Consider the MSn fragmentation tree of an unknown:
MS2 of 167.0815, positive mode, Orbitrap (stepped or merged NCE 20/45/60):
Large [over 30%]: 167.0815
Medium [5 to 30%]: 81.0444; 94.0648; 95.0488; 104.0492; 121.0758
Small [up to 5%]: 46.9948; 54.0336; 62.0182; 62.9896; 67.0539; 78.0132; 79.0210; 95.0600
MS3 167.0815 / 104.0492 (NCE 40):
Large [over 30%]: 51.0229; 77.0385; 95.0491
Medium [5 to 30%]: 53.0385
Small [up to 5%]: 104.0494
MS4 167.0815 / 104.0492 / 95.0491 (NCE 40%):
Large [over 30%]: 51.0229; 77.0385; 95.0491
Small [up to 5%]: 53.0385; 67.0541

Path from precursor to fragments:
C8H11N2O2+, minus CH5NO2 gives C7H6N+
{"adduct": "[M+H]+", "formula": "C8H10N2O2", "smiles": "C1CC(C(=O)O)Cc2cncn21"}
